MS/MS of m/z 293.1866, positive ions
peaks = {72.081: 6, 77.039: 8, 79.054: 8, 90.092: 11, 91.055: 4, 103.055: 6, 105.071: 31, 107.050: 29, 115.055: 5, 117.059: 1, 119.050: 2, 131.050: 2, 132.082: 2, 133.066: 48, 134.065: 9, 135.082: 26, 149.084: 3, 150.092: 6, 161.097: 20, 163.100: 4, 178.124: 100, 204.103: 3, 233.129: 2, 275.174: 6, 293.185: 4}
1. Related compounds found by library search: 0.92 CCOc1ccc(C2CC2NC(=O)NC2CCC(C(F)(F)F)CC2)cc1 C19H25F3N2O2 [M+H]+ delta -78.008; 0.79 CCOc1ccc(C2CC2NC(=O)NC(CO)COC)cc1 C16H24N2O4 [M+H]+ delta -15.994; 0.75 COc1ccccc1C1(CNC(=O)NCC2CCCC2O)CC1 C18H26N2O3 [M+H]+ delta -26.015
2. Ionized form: [M+H]+
3. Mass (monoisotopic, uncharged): 292.1787
4. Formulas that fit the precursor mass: C16H24N2O3 (+2.2 ppm), C14H26F2N2S (+2.9 ppm), C14H21FN6 (-6.3 ppm); 13 CHNOPSFCl formulas within 10 ppm
5. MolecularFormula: C16H24N2O3
6. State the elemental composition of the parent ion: C16H25N2O3+
7. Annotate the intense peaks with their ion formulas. 178.124 C11H16NO+; 135.082 C9H11O+; 133.066 C9H9O+; 107.050 C7H7O+; 105.071 C8H9+
8. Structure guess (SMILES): CCOc1ccc(C2CC2NC(=O)NCC(O)CC)cc1
9. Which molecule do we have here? 1-[(1R,2S)-2-(4-ethoxyphenyl)cyclopropyl]-3-[(2S)-2-hydroxybutyl]urea
10. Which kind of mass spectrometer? Bruker timsTOF Pro 2
11. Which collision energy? 20/40/60 eV combined
12. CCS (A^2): 176.2
